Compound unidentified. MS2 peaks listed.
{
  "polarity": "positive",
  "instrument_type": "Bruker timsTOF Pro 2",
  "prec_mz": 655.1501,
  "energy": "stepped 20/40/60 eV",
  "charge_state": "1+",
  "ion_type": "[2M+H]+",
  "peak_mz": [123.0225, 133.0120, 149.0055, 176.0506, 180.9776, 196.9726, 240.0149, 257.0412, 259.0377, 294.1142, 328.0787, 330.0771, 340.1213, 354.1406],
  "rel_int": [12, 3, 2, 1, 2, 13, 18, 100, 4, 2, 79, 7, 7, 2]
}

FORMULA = C13H17N3O3S2
SMILES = CCNC(=O)NCCNS(=O)(=O)c1csc2ccccc12
